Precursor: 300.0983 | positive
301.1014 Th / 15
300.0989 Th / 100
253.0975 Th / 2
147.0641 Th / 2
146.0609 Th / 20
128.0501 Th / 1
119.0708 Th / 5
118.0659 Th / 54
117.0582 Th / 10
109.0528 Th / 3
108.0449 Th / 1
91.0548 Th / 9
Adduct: [M+H]+
Candidate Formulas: C15H13N3O4 (+1.4 ppm), C18H12F3N (-3.9 ppm), C13H18NO5P (-4.1 ppm), C9H14N7O3P (+4.8 ppm), C13H12F3N3O2 (+9.6 ppm); 40 CHNOPSFCl formulas within 10 ppm
Formula: C15H13N3O4
Precursor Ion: C15H14N3O4+
Fragments: 146.0609 C9H8NO+, 118.0659 C8H8N+, 117.0582 C8H7N+
Rdbe: 11
Smiles: c1(O)ccc(NC(=O)C2CC2c2cccnc2)cc1[N+](=O)[O-]
Instrument: Bruker timsTOF Pro 2
Collision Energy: 20/40/60 eV combined
Ccs: 168.8
